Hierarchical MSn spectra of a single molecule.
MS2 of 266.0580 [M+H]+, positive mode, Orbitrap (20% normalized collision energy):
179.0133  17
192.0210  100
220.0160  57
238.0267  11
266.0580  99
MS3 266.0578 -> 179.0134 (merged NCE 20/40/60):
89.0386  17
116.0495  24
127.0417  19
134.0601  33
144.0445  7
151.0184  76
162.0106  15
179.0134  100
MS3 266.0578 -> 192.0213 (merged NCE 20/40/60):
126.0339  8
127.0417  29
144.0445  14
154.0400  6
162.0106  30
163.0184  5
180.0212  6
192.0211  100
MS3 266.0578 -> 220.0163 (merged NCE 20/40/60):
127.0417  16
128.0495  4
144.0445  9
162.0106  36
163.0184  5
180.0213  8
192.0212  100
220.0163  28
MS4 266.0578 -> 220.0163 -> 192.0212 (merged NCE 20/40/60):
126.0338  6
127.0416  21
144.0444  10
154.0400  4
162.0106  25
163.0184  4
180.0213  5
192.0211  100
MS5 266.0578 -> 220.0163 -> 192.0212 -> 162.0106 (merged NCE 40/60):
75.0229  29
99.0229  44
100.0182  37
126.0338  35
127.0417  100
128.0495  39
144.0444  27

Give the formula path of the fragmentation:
C13H13ClNO3+ -(C3H6O2)-> C10H7ClNO+
C13H13ClNO3+ -(C2H6O)-> C11H7ClNO2+ -(CO)-> C10H7ClNO+ -(CH2O)-> C9H5ClN+
Q: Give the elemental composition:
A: C13H12ClNO3
Q: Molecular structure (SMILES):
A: CCOC(=O)COc1ccc(Cl)c2cccnc12
